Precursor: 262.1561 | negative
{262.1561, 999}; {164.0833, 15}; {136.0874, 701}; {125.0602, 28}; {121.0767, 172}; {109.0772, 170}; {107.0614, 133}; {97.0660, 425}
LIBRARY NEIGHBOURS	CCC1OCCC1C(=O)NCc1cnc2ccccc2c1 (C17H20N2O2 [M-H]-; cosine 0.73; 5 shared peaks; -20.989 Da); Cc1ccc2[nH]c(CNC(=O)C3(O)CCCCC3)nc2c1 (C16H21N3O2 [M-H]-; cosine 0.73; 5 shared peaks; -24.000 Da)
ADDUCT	[M-H]-
FORMULA	C14H21N3O2
RDBE	6
SMILES	Cc1cc(CNC(=O)C(C)(O)C2CCC2)nc(C)n1
INSTRUMENT	Bruker timsTOF Pro 2
COLLISION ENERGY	20 eV
CCS	168.1
